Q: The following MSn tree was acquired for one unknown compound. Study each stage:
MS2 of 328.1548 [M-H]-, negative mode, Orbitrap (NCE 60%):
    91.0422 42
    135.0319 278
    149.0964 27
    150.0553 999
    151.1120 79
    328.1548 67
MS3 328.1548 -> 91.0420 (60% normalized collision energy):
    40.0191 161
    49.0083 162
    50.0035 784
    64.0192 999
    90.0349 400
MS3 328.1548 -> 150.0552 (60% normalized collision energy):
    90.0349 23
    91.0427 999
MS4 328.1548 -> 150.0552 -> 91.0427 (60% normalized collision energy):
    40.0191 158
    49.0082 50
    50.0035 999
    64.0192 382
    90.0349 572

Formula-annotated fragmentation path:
C19H22NO4- -(C13H17O4)-> C6H5N-
C19H22NO4- -(C11H14O2)-> C8H8NO2- -(C2H3O2)-> C6H5N-
Neutral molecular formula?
C19H23NO4
Which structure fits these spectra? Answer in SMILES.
COC(=O)c1ccc(NC(=O)C23CCC(C)(C(=O)C2)C3(C)C)cc1
